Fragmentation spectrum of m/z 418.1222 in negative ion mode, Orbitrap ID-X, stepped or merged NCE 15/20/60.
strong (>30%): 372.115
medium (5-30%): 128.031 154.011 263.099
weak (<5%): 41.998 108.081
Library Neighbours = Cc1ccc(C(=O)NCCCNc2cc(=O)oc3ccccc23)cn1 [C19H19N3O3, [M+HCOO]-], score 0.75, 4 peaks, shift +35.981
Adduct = [M+HCOO]-
Formula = C19H17F2N3O3
Fragments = 372.115 C19H16F2N3O3-, 154.011 C7H2F2NO-, 41.998 CNO-
Diagnostic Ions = 41.998 = cyanate
Smiles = C(#C)CNC(=O)C(=O)c1c(C)c(C(=O)Nc2ccc(F)c(F)c2)n(C)c1C
Name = GLP-26
